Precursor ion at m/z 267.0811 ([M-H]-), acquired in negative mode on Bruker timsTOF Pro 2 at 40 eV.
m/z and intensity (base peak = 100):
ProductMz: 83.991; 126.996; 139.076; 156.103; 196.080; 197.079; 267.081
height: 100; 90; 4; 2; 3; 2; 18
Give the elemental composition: C12H16N2O3S. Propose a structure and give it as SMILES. O=C(NC1CCCCCC1C(=O)O)c1cscn1.
